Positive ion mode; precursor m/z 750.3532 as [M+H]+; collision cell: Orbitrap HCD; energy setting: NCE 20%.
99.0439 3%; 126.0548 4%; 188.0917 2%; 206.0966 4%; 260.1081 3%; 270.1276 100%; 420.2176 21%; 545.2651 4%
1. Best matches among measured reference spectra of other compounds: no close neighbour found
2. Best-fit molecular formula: C39H51N5O8S
3. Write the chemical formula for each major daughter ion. 206.0966 C15H12N+, 126.0548 C6H8NO2+, 99.0439 C5H7O2+
4. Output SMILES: c12ccccc1C#Cc1ccccc1CN2C(=O)CCNC(=O)CCOCCOCCOCCOCCNC(=O)CCCCC1SCC2NC(=O)NC21
5. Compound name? DBCO-PEG4-Biotin
